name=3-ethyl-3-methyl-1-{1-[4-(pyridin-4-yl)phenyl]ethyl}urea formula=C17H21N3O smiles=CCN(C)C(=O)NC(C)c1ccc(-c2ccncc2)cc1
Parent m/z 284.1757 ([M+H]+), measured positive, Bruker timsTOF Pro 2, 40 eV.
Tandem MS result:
moz: [225.1026, 210.0799, 183.1017, 182.0930, 181.0767, 155.0732]
RelativeIntensity: [100, 9, 20, 59, 12, 42]
